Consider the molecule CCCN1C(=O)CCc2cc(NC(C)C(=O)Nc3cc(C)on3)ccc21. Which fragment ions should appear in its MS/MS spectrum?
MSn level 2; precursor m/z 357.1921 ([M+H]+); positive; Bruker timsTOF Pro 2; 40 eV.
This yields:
Mz <- c(231.1495, 204.1261, 203.1184, 189.1030, 175.0869, 162.0791, 161.0719, 160.0748, 147.0921, 147.0685, 134.0835, 133.0765)
i <- c(100, 51, 3, 25, 41, 51, 3, 4, 30, 5, 2, 4)
annotation <- c("C14H19N2O+", "C12H16N2O+", "C12H15N2O+", "C11H13N2O+", "C10H11N2O+", "C9H10N2O+", "C9H9N2O+", "C10H10NO+", "C9H11N2+", NA, "C8H10N2+", "C8H9N2+")
